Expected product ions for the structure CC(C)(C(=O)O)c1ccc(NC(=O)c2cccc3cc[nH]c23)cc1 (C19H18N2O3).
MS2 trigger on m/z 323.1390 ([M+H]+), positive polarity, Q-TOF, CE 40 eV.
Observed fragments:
> 30 %: m/z 116.050 [C8H6N+],144.045 [C9H6NO+]
5–30 %: m/z 118.066 [C8H8N+],134.097 [C9H12N+]
≤ 5 %: m/z 89.039
CCS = 184.2
